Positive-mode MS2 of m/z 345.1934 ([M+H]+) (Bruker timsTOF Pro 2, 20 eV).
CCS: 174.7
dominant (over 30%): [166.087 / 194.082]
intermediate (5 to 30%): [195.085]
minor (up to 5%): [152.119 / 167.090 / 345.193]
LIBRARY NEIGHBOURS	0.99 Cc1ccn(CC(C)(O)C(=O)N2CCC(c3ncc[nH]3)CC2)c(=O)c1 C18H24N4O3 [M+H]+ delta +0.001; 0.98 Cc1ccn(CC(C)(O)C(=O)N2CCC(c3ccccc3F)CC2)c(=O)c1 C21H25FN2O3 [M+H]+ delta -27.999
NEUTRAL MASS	344.1848
CANDIDATE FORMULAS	C16H21FN8 (-3.5 ppm), C18H24N4O3 (+3.7 ppm), C13H30FN2O5P (-4.4 ppm), C14H30ClFN2O4 (-4.9 ppm); 41 CHNOPSFCl formulas within 10 ppm
FORMULA	C18H24N4O3
SMILES	Cc1ccn(CC(C)(O)C(=O)N2CCC(c3ccn[nH]3)CC2)c(=O)c1
NAME	1-{2-hydroxy-2-methyl-3-oxo-3-[4-(1H-pyrazol-5-yl)piperidin-1-yl]propyl}-4-methyl-1,2-dihydropyridin-2-one
